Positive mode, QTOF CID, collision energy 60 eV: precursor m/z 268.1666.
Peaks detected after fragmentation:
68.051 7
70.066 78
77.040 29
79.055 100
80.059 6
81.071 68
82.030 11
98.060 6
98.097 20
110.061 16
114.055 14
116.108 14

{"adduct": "[M+H]+", "neutral_mass": "267.1583", "precursor_ion": "C13H22N3O3+", "fragments": "116.108 C6H14NO+, 114.055 C5H8NO2+, 110.061 C6H8NO+, 98.097 C6H12N+, 81.071 C6H9+, 79.055 C6H7+, 77.040 C6H5+, 70.066 C4H8N+", "diagnostic_ions": "70.066 = pyrrolinium (proline/pyrrolidine immonium)", "formula": "C13H21N3O3", "rdbe": "5", "groups": "alcohol; urea; pyrrolidine", "smiles": "Cc1cc(CCNC(=O)N2CCCC2CCO)on1"}
